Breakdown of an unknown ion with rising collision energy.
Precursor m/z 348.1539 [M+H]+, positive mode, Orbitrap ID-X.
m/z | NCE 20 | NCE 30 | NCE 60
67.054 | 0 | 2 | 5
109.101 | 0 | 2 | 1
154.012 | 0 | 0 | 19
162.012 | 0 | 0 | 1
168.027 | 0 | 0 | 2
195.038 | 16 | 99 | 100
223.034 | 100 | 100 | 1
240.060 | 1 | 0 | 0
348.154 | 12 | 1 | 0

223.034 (C10H8FN2OS+) is most intense at low collision energy but is overtaken by 195.038 (C9H8FN2S+) at high collision energy.
{"fragments": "223.034 C10H8FN2OS+; 195.038 C9H8FN2S+; 154.012 C7H5FNS+", "formula": "C18H22FN3OS", "smiles": "CN(CC(=O)NCCC1=CCCCC1)c1nc2c(F)cccc2s1"}
